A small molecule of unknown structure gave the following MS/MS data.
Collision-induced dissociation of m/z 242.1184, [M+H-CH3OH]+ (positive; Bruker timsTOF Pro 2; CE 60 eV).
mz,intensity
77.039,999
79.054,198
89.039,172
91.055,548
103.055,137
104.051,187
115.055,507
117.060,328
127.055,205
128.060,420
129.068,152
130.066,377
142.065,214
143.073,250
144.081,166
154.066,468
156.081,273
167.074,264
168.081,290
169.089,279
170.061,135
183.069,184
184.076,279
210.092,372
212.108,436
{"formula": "C16H19NO3", "groups": "methoxy, benzene ring", "smiles": "COCc1cccc(OCc2noc3c2CCCC3)c1"}
